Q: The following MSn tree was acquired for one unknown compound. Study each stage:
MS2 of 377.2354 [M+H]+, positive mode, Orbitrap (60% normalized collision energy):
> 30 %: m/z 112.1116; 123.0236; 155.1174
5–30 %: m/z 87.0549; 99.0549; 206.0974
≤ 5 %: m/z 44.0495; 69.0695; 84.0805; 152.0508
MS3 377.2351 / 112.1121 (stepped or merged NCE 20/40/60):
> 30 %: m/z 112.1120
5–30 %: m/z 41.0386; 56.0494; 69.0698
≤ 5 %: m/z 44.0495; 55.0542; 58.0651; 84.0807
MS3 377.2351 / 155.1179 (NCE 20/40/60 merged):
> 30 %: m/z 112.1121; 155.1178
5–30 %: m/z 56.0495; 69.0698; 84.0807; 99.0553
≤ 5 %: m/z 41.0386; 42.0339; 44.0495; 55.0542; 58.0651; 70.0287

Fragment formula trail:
C20H30FN4O2+, minus C13H16FN3O2 gives C7H14N+
C20H30FN4O2+, minus C12H15FN2O gives C8H15N2O+
1. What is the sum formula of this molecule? C20H29FN4O2
2. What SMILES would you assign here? O=C(NCCN1CCCCC1)NC1CCN(C(=O)c2ccccc2F)CC1
